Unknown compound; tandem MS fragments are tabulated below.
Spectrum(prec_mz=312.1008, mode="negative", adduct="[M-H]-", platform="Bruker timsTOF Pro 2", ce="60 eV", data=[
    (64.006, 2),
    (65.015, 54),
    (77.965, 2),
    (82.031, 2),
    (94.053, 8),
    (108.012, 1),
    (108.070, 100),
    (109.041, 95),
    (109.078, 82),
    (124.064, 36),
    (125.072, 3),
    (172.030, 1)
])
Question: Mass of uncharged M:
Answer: 313.1072
Question: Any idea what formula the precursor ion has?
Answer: C11H17F3N3O2S-
Question: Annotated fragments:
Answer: 108.070 C6H8N2-; 94.053 C5H6N2-
Question: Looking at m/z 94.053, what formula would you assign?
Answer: C5H6N2-
Question: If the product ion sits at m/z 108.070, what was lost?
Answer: C5H9F3NO2S
Question: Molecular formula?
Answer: C11H18F3N3O2S
Question: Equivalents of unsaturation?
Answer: 3
Question: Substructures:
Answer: sulfonamide, imidazole, trifluoromethyl
Question: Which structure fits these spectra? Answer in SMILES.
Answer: CCN(CCC(F)(F)F)S(=O)(=O)c1c[nH]c(C(C)C)n1
Question: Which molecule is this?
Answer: N-ethyl-2-(propan-2-yl)-N-(3,3,3-trifluoropropyl)-1H-imidazole-4-sulfonamide
